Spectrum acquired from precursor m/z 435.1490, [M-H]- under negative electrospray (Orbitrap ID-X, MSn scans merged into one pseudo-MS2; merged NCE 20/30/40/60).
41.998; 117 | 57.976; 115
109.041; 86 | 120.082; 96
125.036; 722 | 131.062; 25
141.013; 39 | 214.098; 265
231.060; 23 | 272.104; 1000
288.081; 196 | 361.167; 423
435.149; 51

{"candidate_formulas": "C23H24N4O3S (-1.5 ppm), C12H26F2N6O7S (+2.5 ppm), C17H29ClN4O5S (+3.6 ppm); 107 CHNOPSFCl formulas within 5 ppm", "formula": "C23H24N4O3S", "fragments": "288.081 C14H14N3O2S-; 214.098 C12H12N3O-; 41.998 CNO-", "diagnostic_ions": "41.998 = cyanate", "smiles": "Cc1ccc(NC(=O)c2cnc(SCC(=O)NCc3ccccc3)n(C)c2=O)cc1C"}
